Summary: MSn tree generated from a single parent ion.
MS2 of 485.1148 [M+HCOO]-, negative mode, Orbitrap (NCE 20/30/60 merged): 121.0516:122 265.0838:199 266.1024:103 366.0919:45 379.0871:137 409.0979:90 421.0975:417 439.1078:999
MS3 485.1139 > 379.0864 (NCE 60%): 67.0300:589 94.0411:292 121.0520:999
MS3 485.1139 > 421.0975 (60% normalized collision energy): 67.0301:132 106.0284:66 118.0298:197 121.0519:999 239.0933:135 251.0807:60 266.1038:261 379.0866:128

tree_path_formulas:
C22H19ClFN6O4- -(CH4O3)-> C21H15ClFN6O-
formula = C21H18ClFN6O2
class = Organoheterocyclic compounds > Diazines > Pyrimidines and pyrimidine derivatives
smiles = Cn1nccc1Nc1nccc(-c2ccn(C(CO)c3ccc(Cl)c(F)c3)c(=O)c2)n1
name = Ravoxertinib
